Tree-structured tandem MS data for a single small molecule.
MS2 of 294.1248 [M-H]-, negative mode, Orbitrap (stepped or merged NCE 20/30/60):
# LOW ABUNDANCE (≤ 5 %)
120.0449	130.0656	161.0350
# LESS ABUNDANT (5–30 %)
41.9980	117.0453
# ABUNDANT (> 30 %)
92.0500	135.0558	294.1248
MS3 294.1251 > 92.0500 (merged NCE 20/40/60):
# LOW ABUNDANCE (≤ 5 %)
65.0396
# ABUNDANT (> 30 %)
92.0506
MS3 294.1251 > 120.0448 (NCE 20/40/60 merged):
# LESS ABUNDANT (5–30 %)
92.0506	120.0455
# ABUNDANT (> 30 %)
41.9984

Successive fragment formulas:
C17H16N3O2- -(C11H10N2O2)-> C6H6N-
C17H16N3O2- -(C10H10N2O)-> C7H6NO-
formula	C17H17N3O2
smiles	NC(=O)c1ccc(NC(=O)N2CCc3ccccc3C2)cc1
